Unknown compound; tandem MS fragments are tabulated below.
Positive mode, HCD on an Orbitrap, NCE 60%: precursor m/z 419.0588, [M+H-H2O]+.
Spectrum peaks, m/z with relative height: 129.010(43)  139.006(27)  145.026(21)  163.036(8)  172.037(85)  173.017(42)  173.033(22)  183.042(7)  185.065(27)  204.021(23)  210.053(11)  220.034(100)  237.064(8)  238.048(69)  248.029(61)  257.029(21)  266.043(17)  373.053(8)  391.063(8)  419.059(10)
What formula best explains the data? C19H13BClF3N2O4
Deduced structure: O=C(Nc1ccc(Cl)cc1B(O)O)c1ccc(Oc2ccc(C(F)(F)F)cc2)nc1
Structure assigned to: HSL-IN-1
